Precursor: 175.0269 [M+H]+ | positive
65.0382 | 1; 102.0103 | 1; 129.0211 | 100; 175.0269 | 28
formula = C6H7ClN2O2
fragments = 129.0211 C5H6ClN2+
neutral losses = CH2O2 (formic acid (or H2O + CO)) to 129.0211
smiles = OC(=O)Cn1cc(Cl)c(C)n1
instrument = Orbitrap ID-X
collision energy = NCE 20%
